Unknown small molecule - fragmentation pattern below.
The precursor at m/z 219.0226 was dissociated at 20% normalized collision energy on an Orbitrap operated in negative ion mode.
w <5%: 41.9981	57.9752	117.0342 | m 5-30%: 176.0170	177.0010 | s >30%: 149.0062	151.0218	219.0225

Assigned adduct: [M-H]-. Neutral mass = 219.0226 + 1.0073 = 220.0299 Da.
Within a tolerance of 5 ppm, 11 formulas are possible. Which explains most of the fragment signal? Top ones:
C5H9ClN6S +0.4 ppm, 3%
C5H8F4N2OS +2.4 ppm, 4%
C12H9ClO2 +3.5 ppm, 1%
C10H8N2O2S -3.5 ppm, 100%
m/z 117.0342 -> C8H5O- (from C10H8N2O2S); no match within C5H8F4N2OS.
Formula C10H8N2O2S matches the most product ion signal (-3.5 ppm, 8 rings plus double bonds).
Product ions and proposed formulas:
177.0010 C9H5O2S-, loss of CH2N2
176.0170 C9H6NOS-, loss of isocyanic acid (CHNO)
151.0218 C8H7OS-, loss of C2N2O
149.0062 C8H5OS-, loss of C2H2N2O
57.9752 CNS-, loss of C9H7NO2
With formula C10H8N2O2S, the structure that explains the spectrum is NC1=NC(=O)C(=Cc2ccc(O)cc2)S1.
Can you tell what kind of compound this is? Benzenoids > Phenols > 1-hydroxy-2-unsubstituted benzenoids
